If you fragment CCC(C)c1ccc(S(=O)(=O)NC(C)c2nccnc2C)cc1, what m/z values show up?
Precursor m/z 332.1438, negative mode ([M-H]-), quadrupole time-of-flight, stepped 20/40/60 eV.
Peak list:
tall, > 30 %: 212.075 / 332.145. medium, 5–30 %: 148.113 / 182.027 / 183.036. short, ≤ 5 %: 197.063.
Collision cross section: 181.3
